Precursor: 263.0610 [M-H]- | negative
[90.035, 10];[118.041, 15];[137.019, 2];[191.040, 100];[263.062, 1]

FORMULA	C11H12N4O2S
GROUPS	carboxylic acid, pyridine
SMILES	CN(CCC(=O)O)c1nnc(-c2ccccn2)s1
INSTRUMENT	Bruker timsTOF Pro 2
COLLISION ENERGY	20/40/60 eV combined
CCS	176.6
